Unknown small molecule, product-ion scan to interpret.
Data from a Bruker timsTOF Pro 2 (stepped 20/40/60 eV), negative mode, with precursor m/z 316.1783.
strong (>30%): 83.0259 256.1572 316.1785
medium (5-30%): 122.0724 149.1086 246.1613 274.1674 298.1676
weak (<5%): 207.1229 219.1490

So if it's [M-H]-, the molecule itself is 316.1783 + 1.0073 = 317.1856 Da.
10 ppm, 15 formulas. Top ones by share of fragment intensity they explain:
C16H23N5O2 +1.3 ppm, 98%
C13H24FN5O3 -2.3 ppm, 98%
C14H28N3O3P -3.9 ppm, 94%
Coverage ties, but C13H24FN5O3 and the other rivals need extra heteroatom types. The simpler C16H23N5O2 is right (+1.3 ppm; RDBE 8).
Fragment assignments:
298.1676 C16H20N5O-, loss of water (H2O)
274.1674 C14H20N5O-, loss of C2H2O
256.1572 C14H18N5-, loss of C2H4O2
149.1086 C9H13N2-, loss of C7H9N3O2
122.0724 C6H8N3-, loss of C10H14N2O2
83.0259 C3H3N2O-, loss of C13H19N3O
Give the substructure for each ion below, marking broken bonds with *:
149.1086 *c1cc(C2CCCCC2)[nH]n1
83.0259 *c1noc(C)n1
Taken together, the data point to Cc1nc(C(C)(C)NC(=O)c2cc(C3CCCCC3)[nH]n2)no1 (C16H23N5O2).
